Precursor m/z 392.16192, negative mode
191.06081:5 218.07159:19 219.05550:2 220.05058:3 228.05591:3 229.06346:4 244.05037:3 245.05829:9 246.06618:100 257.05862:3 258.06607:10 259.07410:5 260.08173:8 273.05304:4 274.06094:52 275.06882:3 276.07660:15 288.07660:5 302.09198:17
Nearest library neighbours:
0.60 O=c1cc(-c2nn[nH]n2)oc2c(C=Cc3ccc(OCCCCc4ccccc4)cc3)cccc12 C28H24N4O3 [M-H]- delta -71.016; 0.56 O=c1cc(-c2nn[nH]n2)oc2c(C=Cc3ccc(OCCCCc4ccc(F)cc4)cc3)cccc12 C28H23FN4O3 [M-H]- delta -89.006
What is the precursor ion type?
[M-H]-
Which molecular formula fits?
C22H23N3O4
Main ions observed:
276.07660 C16H10N3O2-; 274.06094 C16H8N3O2-; 246.06618 C15H8N3O-
What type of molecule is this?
Organoheterocyclic compounds > Diazanaphthalenes > Benzodiazines
In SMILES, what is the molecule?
C#Cc1cccc(Nc2ncnc3cc(OCCOC)c(OCCOC)cc23)c1
Compound:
Erlotinib
Instrument:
Orbitrap ID-X
CE:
NCE 60
